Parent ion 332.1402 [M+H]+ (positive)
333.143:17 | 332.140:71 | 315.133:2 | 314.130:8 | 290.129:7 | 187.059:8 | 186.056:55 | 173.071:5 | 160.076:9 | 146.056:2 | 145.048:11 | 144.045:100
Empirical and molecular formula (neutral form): C20H17N3O2. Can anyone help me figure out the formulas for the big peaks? 186.056 C11H8NO2+; 160.076 C10H10NO+; 144.045 C9H6NO+. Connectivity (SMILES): Cc1cc2cc(NC(=O)c3c(-c4ccccc4)noc3C)ccc2[nH]1. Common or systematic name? 5-methyl-N-(2-methyl-1H-indol-5-yl)-3-phenyl-1,2-oxazole-4-carboxamide. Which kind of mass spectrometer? Bruker timsTOF Pro 2. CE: 20 eV. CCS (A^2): 181.6.
